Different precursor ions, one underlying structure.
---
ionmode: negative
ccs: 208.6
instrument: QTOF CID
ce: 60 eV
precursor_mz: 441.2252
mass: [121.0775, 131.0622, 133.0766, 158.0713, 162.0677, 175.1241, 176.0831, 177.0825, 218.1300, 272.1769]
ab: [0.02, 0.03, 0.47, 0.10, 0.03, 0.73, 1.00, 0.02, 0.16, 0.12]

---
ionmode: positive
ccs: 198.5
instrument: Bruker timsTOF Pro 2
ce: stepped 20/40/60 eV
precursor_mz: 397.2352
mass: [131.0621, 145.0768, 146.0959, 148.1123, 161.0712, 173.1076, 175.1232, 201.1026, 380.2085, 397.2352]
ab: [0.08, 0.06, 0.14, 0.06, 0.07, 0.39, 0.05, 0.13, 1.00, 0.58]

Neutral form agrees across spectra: 396.2270 from 441.2252 as [M+HCOO]-; 396.2279 from 397.2352 as [M+H]+.
Composition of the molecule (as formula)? C21H28N6O2. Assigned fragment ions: from the [M+H]+ precursor, 380.2085 C21H26N5O2+, 201.1026 C12H13N2O+, 173.1076 C11H13N2+, 146.0959 C10H12N+, 131.0621 C8H7N2+. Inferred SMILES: CC1CCCN(c2cc(C(=O)NCC3CCn4ncc(C(N)=O)c4C3)ccn2)C1.
